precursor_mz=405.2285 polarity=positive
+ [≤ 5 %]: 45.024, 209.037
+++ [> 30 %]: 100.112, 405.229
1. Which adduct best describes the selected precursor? [M+H]+
2. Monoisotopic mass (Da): 404.2212
3. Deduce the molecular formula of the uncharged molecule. C24H28N4O2
4. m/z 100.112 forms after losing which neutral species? C18H15N3O2
5. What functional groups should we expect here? ketone; methoxy; tertiary amine; benzene ring; imidazole
6. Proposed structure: CCN(CC)CCn1c2ccccc2n2c(C(C)=O)c(-c3ccc(OC)cc3)nc12
7. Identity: 1-[9-[2-(diethylamino)ethyl]-2-(4-methoxyphenyl)-9H-imidazo[1,2-a]benzimidazol-3-yl]ethanone
8. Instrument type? Orbitrap ID-X
9. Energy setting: NCE 20
